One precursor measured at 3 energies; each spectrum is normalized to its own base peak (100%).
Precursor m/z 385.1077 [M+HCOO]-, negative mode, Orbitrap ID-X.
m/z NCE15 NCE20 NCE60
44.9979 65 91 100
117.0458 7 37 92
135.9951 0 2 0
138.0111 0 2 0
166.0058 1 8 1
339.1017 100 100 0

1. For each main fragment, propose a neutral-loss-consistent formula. 339.1017 C18H16ClN4O-; 117.0458 C7H5N2-
2. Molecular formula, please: C18H17ClN4O
3. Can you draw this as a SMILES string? O=C(NCc1ccc(Cl)cc1)N1CC(n2cnc3ccccc32)C1
